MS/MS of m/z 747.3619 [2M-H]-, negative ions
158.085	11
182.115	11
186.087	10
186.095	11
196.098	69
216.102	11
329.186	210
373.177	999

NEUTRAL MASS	374.1842
FORMULA	C20H26N2O5
GROUPS	carboxylic acid; amide; lactam; benzene ring
NAME	2-{1-[1-(2,3-dimethylphenyl)-5-oxopyrrolidin-3-yl]-N-(oxan-4-yl)formamido}acetic acid
SMILES	Cc1cccc(N2CC(C(=O)N(CC(=O)O)C3CCOCC3)CC2=O)c1C
INSTRUMENT	Bruker timsTOF Pro 2
COLLISION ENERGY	40 eV
CCS	271.0
